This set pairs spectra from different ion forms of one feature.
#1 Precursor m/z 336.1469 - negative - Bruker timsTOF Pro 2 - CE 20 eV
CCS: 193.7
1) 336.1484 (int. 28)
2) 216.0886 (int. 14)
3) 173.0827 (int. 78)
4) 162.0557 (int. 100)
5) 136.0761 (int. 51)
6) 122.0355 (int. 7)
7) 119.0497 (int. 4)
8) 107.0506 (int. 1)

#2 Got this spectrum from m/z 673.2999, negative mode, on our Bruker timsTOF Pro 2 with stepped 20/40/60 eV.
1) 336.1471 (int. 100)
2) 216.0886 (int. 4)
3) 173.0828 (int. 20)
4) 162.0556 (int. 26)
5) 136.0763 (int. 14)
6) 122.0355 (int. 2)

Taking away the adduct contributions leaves 337.1542 from 336.1469 as [M-H]-; 337.1536 from 673.2999 as [2M-H]-.
Which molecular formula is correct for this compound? C18H19N5O2. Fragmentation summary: from the [2M-H]- precursor, 336.1471 C18H18N5O2-, 216.0886 C10H10N5O-, 173.0828 C9H9N4-, 162.0556 C9H8NO2-, 136.0763 C8H10NO-. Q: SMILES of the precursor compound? Cc1cc(NC(=O)NCCc2cccc(O)c2)n(-c2ccccn2)n1.
